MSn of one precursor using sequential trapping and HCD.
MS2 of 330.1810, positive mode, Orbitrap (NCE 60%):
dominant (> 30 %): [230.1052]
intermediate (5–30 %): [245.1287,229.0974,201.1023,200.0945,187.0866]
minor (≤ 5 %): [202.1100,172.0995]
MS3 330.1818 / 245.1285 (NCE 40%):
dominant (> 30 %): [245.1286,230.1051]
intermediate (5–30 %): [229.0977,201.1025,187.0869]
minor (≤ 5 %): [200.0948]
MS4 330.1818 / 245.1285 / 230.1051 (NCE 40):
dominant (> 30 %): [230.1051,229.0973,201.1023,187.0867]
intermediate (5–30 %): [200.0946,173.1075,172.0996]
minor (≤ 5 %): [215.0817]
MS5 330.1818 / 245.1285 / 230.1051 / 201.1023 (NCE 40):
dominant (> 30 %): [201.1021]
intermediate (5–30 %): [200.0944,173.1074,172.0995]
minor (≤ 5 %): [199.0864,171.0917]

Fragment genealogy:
C18H24N3O3+, minus C4H7NO gives C14H17N2O2+, minus CH3 gives C13H14N2O2+, minus CHO gives C12H13N2O+
Adduct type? [M+H]+. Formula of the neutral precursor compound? C18H23N3O3. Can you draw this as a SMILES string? COc1cc(OC)c2nc(C)c3c(c2c1)CN(C(=O)NC(C)C)C3.
